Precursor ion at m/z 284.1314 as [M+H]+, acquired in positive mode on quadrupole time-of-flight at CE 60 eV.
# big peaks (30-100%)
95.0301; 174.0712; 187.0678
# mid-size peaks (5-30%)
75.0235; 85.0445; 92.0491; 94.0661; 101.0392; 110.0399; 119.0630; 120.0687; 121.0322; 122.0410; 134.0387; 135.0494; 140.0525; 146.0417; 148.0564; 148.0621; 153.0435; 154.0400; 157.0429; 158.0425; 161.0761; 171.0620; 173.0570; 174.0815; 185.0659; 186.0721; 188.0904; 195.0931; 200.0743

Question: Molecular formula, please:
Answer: C15H14FN5
Question: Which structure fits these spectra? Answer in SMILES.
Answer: Fc1ccc(-n2nc(Cn3ccnn3)c3c2CCC3)cc1
